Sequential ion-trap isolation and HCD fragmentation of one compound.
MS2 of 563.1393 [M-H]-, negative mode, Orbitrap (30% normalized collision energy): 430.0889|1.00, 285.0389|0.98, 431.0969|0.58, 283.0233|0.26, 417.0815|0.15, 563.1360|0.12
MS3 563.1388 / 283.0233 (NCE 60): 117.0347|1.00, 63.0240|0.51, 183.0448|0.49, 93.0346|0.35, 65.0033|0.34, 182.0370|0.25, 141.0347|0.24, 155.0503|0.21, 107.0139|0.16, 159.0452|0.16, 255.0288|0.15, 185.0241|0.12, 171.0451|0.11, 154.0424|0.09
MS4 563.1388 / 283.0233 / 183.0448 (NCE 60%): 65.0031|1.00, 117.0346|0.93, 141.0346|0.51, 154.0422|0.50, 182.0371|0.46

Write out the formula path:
C26H27O14-, minus C11H20O8 gives C15H7O6-
Give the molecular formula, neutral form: C26H28O14. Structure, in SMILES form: c1(O)cc(OC2OC(C)C(O)C(O)C2O)cc2oc(-c3ccc(O)cc3)c(OC3OCC(O)C(O)C3O)c(=O)c12. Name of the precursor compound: Kaenpferol 3-xyloside 7-rhamnoside.
